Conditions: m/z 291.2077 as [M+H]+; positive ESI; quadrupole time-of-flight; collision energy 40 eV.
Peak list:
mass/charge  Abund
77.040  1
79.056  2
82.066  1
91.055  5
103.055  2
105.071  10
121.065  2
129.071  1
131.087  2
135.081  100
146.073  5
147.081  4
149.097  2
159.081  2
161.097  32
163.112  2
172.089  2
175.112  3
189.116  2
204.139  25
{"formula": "C17H26N2O2", "smiles": "COc1ccc2c(c1)CCCN(C(C)C(=O)NC(C)C)C2"}
